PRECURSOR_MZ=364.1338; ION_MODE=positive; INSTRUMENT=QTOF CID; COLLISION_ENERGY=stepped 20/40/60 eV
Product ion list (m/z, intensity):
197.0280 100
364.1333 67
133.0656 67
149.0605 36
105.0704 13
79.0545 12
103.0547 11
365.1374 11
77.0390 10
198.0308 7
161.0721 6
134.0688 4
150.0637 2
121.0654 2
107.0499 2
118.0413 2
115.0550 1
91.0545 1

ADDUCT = [M+H]+
NEUTRAL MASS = 363.1253
PRECURSOR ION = C17H22N3O4S+
FORMULA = C17H21N3O4S
RDBE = 9
NAME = N-[5-(cyclopentylmethyl)-1,3,4-oxadiazol-2-yl]-2-methyl-2,3-dihydro-1-benzofuran-5-sulfonamide
SMILES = C1c2cc(S(=O)(=O)Nc3nnc(CC4CCCC4)o3)ccc2OC1C
